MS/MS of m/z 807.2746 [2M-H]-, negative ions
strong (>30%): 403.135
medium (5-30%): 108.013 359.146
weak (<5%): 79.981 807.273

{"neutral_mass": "404.1406", "formula": "C20H24N2O5S", "fragments": "108.013 C2H6NO2S-", "groups": "carboxylic acid; amide; sulfonamide; benzene ring", "smiles": "CCS(=O)(=O)NCc1ccc(C(=O)N(CC(=O)O)Cc2ccc(C)cc2)cc1", "name": "2-{1-[4-(ethanesulfonamidomethyl)phenyl]-N-[(4-methylphenyl)methyl]formamido}acetic acid", "instrument": "Bruker timsTOF Pro 2", "collision_energy": "stepped 20/40/60 eV", "ccs": "275.7"}
